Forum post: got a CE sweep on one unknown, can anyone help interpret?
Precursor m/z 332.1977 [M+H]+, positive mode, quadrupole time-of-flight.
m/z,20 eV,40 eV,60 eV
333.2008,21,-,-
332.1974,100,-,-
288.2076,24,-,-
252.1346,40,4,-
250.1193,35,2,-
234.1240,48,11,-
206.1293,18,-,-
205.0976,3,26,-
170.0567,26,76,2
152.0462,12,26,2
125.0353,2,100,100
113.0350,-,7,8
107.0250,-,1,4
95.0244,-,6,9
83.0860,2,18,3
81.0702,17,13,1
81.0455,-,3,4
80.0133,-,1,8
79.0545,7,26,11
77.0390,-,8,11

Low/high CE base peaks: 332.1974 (C18H26N3O3+) / 125.0353 (C5H5N2O2+).
Assign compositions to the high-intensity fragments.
288.2076 C17H26N3O+; 252.1346 C12H18N3O3+; 250.1193 C12H16N3O3+; 234.1240 C12H16N3O2+; 206.1293 C11H16N3O+; 205.0976 C11H13N2O2+; 170.0567 C6H8N3O3+; 152.0462 C6H6N3O2+
Based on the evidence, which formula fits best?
C18H25N3O3
Please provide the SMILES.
c1(C(=O)OC2(C3CC3)CC2)cnn(CC(=O)NC2CCCCC2)c1
